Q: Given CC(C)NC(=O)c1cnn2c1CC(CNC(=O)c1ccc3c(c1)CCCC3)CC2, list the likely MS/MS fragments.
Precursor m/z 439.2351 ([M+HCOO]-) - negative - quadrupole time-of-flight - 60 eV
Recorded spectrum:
* 117.048 8%
* 131.061 11%
* 133.077 100%
* 134.072 3%
* 174.093 16%
* 218.130 62%
* 393.232 3%
